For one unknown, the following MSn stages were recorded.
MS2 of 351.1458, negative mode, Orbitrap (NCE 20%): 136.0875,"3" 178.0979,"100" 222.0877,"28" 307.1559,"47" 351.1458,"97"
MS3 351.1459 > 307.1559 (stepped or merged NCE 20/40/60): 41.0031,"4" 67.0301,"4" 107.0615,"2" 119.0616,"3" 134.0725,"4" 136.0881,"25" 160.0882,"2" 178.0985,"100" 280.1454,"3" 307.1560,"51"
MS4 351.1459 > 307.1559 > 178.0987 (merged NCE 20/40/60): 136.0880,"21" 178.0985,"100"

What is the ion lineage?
C19H19N4O3- -(CO2)-> C18H19N4O- -(C9H7N)-> C9H12N3O-
Adduct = [M-H]-
Formula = C19H20N4O3
Smiles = CC1Cn2nc(C(=O)O)cc2CN1C(=O)CCc1c[nH]c2ccccc12
